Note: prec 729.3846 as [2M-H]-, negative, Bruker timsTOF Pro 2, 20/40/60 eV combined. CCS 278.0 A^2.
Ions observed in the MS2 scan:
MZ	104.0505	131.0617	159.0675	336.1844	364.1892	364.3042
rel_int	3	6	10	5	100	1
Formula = C19H23N7O
Fragments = 364.1892 C19H22N7O-; 159.0675 C8H7N4-; 131.0617 C8H7N2-
Rdbe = 12
Smiles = Cn1nc(C2CCCCC2)cc1NC(=O)Cc1ccc(-n2cnnn2)cc1
Name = N-(3-cyclohexyl-1-methyl-1H-pyrazol-5-yl)-2-[4-(1H-1,2,3,4-tetrazol-1-yl)phenyl]acetamide
